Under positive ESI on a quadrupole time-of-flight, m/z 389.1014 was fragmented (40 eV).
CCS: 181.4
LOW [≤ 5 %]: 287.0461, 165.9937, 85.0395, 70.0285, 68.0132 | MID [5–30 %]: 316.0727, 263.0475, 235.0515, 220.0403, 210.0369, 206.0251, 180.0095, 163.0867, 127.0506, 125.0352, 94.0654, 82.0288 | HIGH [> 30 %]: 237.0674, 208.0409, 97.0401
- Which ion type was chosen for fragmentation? [M+H]+
- State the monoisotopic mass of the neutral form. 388.0929
- State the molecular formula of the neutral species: C14H15F3N6O2S
- Formula, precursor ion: C14H16F3N6O2S+
- What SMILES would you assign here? NC(=O)Cn1cc(C(=O)N2CCCC(c3nc(C(F)(F)F)cs3)C2)nn1
